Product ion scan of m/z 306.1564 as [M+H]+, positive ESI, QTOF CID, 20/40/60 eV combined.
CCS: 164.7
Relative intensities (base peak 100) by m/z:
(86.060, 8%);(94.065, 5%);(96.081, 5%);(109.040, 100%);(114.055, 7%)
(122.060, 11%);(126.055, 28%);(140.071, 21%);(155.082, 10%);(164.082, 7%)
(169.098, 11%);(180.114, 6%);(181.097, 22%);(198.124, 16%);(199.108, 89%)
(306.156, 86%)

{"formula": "C14H19N5O3", "rdbe": "8", "smiles": "CNC(=O)C1CC(=O)N(C2CN(C(=O)c3cn[nH]c3C)C2)C1"}
